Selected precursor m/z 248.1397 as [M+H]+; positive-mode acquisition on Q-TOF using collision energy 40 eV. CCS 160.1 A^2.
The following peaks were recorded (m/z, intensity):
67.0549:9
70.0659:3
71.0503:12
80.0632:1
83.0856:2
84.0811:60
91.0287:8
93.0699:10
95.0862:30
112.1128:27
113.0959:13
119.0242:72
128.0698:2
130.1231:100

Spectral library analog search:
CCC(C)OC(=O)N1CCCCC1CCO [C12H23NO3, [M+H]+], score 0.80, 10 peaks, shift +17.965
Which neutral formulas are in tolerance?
C13H17N3O2 (+1.4 ppm), C10H18FN3O3 (-3.2 ppm), C12H22ClNO2 (-6.0 ppm), C8H17F4N3O (+6.7 ppm); 6 CHNOPSFCl formulas within 10 ppm
Candidate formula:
C13H17N3O2
Annotate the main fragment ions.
130.1231 C7H16NO+; 119.0242 C6H3N2O+; 112.1128 C7H14N+; 95.0862 C7H11+; 84.0811 C5H10N+
Are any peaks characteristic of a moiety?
84.0811 = tetrahydropyridinium (piperidine type)
Anyone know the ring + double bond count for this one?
7
Which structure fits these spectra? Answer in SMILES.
N#Cc1c[nH]c(C(=O)N2CCCCC2CCO)c1
